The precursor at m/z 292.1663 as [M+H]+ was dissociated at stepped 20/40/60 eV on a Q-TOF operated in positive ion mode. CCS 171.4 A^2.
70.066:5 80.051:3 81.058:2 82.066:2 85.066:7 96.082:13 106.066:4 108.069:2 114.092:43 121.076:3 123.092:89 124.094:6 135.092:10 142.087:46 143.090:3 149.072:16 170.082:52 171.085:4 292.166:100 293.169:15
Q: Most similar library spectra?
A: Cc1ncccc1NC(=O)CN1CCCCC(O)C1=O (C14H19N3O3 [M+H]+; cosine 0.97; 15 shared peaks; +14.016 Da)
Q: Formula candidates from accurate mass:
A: C15H21N3O3 (+2.5 ppm), C13H26NO4P (-3.2 ppm), C12H25N3O3S (-9.1 ppm); 15 CHNOPSFCl formulas within 10 ppm
Q: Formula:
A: C15H21N3O3
Q: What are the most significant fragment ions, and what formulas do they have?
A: 170.082 C8H12NO3+; 149.072 C8H9N2O+; 142.087 C7H12NO2+; 123.092 C7H11N2+; 114.092 C6H12NO+
Q: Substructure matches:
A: amide, lactam, alcohol, pyridine
Q: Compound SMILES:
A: Cc1ccc(NC(=O)CN2CCCCC(O)C2=O)c(C)n1
